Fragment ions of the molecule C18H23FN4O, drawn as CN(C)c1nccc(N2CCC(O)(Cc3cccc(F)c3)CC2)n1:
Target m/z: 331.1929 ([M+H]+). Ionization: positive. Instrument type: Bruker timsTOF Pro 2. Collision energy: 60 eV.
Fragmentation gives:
|m/z|intensity (%)|assignment|
|---|---|---|
|80.0375|5||
|81.0453|6||
|95.0609|17||
|108.0562|16|C5H6N3+|
|109.0452|33|C7H6F+|
|122.0719|100||
|151.0984|55||
|165.1140|8|C8H13N4+|
|189.1143|7||
|203.1300|8||
|205.1455|48||
|221.1407|5|C11H17N4O+|
